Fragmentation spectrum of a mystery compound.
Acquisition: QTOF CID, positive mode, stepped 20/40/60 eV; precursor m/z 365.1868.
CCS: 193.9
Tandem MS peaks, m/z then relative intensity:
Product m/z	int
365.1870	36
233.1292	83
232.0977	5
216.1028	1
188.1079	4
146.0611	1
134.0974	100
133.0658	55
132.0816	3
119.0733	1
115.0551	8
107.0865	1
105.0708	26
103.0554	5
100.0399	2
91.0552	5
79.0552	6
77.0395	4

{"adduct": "[M+H]+", "formula": "C22H24N2O3", "rdbe": "12", "groups": "amide; lactam; alcohol; benzene ring", "smiles": "Cc1cccc(N2CC(C(=O)NC3c4ccccc4CC3O)CC2=O)c1C"}
